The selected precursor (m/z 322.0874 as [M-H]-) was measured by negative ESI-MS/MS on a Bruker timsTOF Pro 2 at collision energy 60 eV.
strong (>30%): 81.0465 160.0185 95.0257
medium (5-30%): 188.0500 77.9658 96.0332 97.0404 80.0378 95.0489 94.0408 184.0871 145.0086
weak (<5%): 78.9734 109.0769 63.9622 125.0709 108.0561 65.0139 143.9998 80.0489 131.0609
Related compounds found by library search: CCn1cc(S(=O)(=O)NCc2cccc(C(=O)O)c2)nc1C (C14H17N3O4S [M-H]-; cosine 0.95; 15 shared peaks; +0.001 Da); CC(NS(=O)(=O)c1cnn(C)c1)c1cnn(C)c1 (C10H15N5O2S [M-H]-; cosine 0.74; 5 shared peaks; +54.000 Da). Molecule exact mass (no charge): 323.0940. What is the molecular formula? C14H17N3O4S. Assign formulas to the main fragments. 188.0500 C6H10N3O2S-; 160.0185 C4H6N3O2S-; 81.0465 C4H5N2-; 80.0378 C4H4N2-; 77.9658 NO2S-. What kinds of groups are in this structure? carboxylic acid, sulfonamide, benzene ring, imidazole. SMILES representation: CCn1cc(S(=O)(=O)NCc2ccc(C(=O)O)cc2)nc1C.
